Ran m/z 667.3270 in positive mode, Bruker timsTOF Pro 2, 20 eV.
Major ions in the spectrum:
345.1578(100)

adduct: [2M+Na]+
formula: C20H22N2O2
fragments: 345.1578 C20H22N2NaO2+
